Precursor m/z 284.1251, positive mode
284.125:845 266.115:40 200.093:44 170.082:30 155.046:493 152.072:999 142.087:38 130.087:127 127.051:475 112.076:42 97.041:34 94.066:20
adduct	[M+H]+
formula	C12H17N3O5
precursor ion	C12H18N3O5+
smiles	Cc1noc(COCC(=O)N2CCCC(C(=O)O)C2)n1
name	1-{2-[(3-methyl-1,2,4-oxadiazol-5-yl)methoxy]acetyl}piperidine-3-carboxylic acid
instrument	Bruker timsTOF Pro 2
collision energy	20 eV
ccs	160.1
